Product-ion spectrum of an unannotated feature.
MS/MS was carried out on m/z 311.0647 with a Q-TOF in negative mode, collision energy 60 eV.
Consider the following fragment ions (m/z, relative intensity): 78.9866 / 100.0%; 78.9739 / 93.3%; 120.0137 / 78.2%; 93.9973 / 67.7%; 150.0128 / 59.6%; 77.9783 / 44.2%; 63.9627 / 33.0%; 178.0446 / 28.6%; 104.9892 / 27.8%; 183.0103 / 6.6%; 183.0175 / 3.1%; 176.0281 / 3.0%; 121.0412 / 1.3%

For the [M-H]- case the neutral comes to 311.0647 + 1.0073 = 312.0720 Da.
For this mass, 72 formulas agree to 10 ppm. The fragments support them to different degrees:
C12H16N4O2S2 +1.6 ppm, 100%
C11H18ClFN2O3S +2.9 ppm, 100%
C10H18FN2O4PS +3.5 ppm, 100%
C9H14F2N4O4S +5.1 ppm, 100%
Tie-break: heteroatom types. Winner C12H16N4O2S2 (+1.6 ppm, RDBE 7); runner-up C9H14F2N4O4S needs more element kinds.
Breaking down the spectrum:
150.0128 C6H4N3S-, loss of C6H11NO2S
120.0137 C3H6NO2S-, loss of C9H9N3S
93.9973 CH4NO2S-, loss of C11H11N3S
78.9866 CH3O2S-, loss of C11H12N4S
78.9739 HNO2S-, loss of C12H14N3S
Substructure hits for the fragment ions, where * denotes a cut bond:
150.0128 *N(*)c1ncnc2sccc12
93.9973 *NS(C)(=O)=O
78.9866 *S(C)(=O)=O
78.9739 *NS(*)(=O)=O
Identified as CS(=O)(=O)NC1CCN(c2ncnc3sccc23)CC1 (molecular formula C12H16N4O2S2).
